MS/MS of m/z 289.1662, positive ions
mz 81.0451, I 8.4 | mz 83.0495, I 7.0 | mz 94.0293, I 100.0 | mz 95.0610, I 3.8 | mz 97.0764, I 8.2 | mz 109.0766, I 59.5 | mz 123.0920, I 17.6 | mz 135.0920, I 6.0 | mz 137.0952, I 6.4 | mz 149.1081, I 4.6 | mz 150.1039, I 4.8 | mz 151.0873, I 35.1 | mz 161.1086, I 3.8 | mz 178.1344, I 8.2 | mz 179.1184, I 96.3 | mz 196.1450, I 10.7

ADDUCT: [M+H]+
FORMULA: C15H20N4O2
FRAGMENTS: 196.1450 C10H18N3O+; 179.1184 C10H15N2O+; 178.1344 C10H16N3+; 151.0873 C8H11N2O+; 123.0920 C7H11N2+; 109.0766 C6H9N2+; 94.0293 C5H4NO+; 81.0451 C4H5N2+
SMILES: CCn1cc(C2OCCCC2NC(=O)c2cc[nH]c2)cn1
INSTRUMENT: Bruker timsTOF Pro 2
COLLISION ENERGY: 40 eV
CCS: 167.7
